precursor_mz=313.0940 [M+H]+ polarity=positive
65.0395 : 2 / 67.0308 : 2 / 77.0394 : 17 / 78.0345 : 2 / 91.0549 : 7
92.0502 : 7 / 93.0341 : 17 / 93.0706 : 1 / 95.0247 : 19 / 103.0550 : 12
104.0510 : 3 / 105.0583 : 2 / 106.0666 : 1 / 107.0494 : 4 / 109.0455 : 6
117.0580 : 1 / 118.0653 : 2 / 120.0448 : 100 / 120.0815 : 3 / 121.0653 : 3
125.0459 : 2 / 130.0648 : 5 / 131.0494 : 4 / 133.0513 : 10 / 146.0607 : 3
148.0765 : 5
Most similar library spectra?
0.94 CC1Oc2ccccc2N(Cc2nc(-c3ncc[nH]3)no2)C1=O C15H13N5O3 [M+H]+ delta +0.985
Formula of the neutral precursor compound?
C15H12N4O4
Structure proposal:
O=C1C(C)Oc2ccccc2N1Cc1nc(-c2cocn2)no1
Compound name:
2-methyl-4-{[3-(1,3-oxazol-4-yl)-1,2,4-oxadiazol-5-yl]methyl}-3,4-dihydro-2H-1,4-benzoxazin-3-one
MS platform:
Bruker timsTOF Pro 2
Energy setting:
60 eV
